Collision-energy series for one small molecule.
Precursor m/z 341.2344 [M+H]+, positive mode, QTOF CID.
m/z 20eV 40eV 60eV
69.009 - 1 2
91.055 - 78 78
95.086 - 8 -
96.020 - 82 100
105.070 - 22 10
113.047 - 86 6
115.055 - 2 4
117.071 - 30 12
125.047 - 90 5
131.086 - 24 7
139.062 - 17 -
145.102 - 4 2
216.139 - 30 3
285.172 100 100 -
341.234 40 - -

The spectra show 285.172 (C16H21N4O+) as the strongest signal at low energy, with 96.020 (C3H2N3O+) taking its place at high energy.
Fragments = 285.172 C16H21N4O+; 216.139 C14H18NO+; 139.062 C5H7N4O+; 131.086 C10H11+; 125.047 C4H5N4O+; 117.071 C9H9+; 105.070 C8H9+; 96.020 C3H2N3O+
Formula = C20H28N4O
Smiles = CC1(C)CCN(C(=O)c2ncn(C(C)(C)C)n2)CC1c1ccccc1
